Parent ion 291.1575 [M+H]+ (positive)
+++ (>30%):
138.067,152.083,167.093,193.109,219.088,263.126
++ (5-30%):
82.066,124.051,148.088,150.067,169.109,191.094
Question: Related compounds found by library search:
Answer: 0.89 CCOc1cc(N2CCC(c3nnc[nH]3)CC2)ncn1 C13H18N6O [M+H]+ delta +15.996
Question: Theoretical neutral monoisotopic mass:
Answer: 290.1491
Question: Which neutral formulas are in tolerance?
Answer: C13H18N6O2 (+3.8 ppm), C14H23FO5 (-9.4 ppm), C10H19F5N4 (-9.5 ppm); 21 CHNOPSFCl formulas within 10 ppm
Question: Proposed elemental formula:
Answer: C13H18N6O2
Question: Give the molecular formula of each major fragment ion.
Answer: 263.126 C11H15N6O2+, 169.109 C7H13N4O+, 167.093 C7H11N4O+, 152.083 C7H10N3O+, 150.067 C7H8N3O+, 148.088 C8H10N3+, 138.067 C6H8N3O+, 124.051 C5H6N3O+
Question: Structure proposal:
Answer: CCOc1cc(N2CCC(c3nc(=O)[nH][nH]3)CC2)ncn1
Question: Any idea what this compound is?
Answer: 5-[1-(6-ethoxypyrimidin-4-yl)piperidin-4-yl]-2,3-dihydro-1H-1,2,4-triazol-3-one
Question: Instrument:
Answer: Bruker timsTOF Pro 2
Question: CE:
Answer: 40 eV
Question: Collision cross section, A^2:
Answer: 173.1
